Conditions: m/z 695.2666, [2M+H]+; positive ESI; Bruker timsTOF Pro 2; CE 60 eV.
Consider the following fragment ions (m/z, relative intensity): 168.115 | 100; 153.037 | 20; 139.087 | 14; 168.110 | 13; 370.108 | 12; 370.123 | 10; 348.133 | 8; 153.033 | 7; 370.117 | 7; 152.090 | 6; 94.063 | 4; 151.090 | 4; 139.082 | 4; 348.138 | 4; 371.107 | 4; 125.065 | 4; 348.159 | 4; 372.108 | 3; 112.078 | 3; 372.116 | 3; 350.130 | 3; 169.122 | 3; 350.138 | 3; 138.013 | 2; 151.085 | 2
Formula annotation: C17H21N3O3S
Interpreted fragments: 139.087 C7H11N2O+, 112.078 C6H10NO+, 94.063 C6H8N+
SMILES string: COc1cccc(SCC(=O)N2CCCC(c3nc(C)no3)C2)c1
